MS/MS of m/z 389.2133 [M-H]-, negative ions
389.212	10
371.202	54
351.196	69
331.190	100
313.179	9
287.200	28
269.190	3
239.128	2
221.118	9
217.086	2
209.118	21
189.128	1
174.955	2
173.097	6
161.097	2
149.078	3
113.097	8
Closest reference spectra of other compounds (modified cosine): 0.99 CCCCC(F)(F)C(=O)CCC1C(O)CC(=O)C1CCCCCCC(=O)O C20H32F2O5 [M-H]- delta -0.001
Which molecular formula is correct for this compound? C20H32F2O5
Precursor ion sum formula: C20H31F2O5-
Compound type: Eicosanoids
Tentative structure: CCCCC(F)(F)C1(O)CCC2C(CC(=O)C2CCCCCCC(=O)O)O1
Library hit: Lubiprostone
Instrument: Orbitrap ID-X
Which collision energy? NCE 20
